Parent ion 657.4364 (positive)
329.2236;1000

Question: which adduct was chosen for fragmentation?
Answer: [2M+H]+
Question: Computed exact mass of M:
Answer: 328.2151
Question: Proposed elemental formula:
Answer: C20H28N2O2
Question: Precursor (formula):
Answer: C40H57N4O4+
Question: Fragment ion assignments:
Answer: 329.2236 C20H29N2O2+
Question: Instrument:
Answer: Bruker timsTOF Pro 2
Question: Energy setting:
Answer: 20 eV
Question: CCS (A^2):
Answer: 268.6
